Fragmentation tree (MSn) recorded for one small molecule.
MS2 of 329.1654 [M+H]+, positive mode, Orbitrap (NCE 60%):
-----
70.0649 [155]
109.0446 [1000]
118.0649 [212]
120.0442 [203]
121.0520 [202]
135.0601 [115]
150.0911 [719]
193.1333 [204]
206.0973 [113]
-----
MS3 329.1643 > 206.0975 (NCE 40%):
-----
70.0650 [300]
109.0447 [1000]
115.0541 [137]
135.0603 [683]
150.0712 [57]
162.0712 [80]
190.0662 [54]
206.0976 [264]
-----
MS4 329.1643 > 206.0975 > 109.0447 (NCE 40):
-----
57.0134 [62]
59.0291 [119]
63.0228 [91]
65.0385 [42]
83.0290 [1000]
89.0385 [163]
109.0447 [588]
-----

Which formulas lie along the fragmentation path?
C19H22FN2O2+ -(C7H9NO)-> C12H13FNO+ -(C5H7NO)-> C7H6F+
Formula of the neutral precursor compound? C19H21FN2O2. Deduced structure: COc1ccccc1N1CCN(C(=O)Cc2cccc(F)c2)CC1.
